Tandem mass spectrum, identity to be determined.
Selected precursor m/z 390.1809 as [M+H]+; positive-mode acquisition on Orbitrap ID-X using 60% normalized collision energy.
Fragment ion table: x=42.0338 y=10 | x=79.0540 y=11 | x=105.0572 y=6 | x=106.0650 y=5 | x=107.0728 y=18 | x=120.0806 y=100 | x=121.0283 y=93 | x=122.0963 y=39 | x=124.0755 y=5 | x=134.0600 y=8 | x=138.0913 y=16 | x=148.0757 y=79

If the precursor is [M+H]+, then M = 390.1809 - 1.0073 = 389.1736 Da.
Filtering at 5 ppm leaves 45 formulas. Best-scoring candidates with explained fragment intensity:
C13H21F2N9O3 +0.2 ppm, 100%
C23H23N3O3 -0.8 ppm, 100%
C15H27N5O5S +0.9 ppm, 100%
C17H24N7O2P +1.8 ppm, 100%
Tied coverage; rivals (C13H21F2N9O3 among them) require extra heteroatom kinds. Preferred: C23H23N3O3, -0.8 ppm, RDBE 14.
Consistent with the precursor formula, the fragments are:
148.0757 C9H10NO+, loss of C14H14N2O2
134.0600 C8H8NO+, loss of C15H16N2O2
122.0963 C8H12N+, loss of C15H12N2O3
121.0283 C7H5O2+, loss of C16H19N3O
120.0806 C8H10N+, loss of C15H14N2O3
107.0728 C7H9N+, loss of C16H15N2O3
105.0572 C7H7N+, loss of C16H17N2O3
79.0540 C6H7+, loss of C17H17N3O3
42.0338 C2H4N+, loss of C21H20N2O3
The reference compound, Cc1ccc(NC(=O)c2cccc(N(C)C)c2)cc1NC(=O)c1ccc(O)cc1, has the formula C23H23N3O3.
Any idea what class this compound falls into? Benzenoids > Benzene and substituted derivatives > Anilides
